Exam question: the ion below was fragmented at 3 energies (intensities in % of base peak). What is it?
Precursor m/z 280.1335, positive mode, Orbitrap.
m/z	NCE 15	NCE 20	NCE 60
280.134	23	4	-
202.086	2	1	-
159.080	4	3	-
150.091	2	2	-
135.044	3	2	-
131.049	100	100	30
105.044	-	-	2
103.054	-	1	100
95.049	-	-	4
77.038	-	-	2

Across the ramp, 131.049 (C9H7O+) is the base peak at the low end and 103.054 (C8H7+) at the high end.
adduct: [M+H-H2O]+
fragments: 131.049 C9H7O+, 103.054 C8H7+
formula: C18H19NO3
name: (-)-aegeline
smiles: COc1ccc(C(O)CNC(=O)C=Cc2ccccc2)cc1
